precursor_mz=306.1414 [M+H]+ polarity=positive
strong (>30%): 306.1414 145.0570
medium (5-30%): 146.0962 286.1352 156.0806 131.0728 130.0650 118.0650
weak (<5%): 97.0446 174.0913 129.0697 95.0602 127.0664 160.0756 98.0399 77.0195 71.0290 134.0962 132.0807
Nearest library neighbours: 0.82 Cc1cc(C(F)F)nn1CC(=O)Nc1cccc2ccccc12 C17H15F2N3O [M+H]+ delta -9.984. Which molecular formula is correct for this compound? C16H17F2N3O. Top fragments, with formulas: 286.1352 C16H17FN3O+, 156.0806 C11H10N+, 146.0962 C10H12N+, 145.0570 C6H7F2N2+, 131.0728 C9H9N+. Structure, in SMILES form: Cc1cc(C(F)F)nn1CC(=O)N1c2ccccc2CC1C. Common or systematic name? 1-{[3-(difluoromethyl)-5-methyl-1H-pyrazol-1-yl]acetyl}-2-methylindoline. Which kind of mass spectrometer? Orbitrap ID-X, MSn scans merged into one pseudo-MS2. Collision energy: merged NCE 15/20/30/40/60.
